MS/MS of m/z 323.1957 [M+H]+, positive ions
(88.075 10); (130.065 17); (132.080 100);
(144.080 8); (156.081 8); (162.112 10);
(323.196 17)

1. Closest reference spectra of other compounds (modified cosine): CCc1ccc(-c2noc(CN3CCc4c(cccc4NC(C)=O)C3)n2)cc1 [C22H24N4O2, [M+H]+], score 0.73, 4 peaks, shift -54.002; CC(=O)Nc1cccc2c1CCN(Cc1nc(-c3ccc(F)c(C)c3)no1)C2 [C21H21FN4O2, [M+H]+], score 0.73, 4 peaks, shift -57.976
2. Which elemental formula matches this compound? C17H26N2O4
3. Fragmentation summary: 162.112 C7H16NO3+, 144.080 C10H10N+, 132.080 C9H10N+, 130.065 C9H8N+, 88.075 C4H10NO+
4. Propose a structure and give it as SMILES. c1cccc2c1ccn2CC(O)CN(CCO)CC(O)COC
5. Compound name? 1-[(2-HYDROXY-3-METHOXYPROPYL)(2-HYDROXYETHYL)AMINO]-3-(1H-INDOL-1-YL)PROPAN-2-OL
6. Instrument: Orbitrap ID-X
7. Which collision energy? NCE 30%
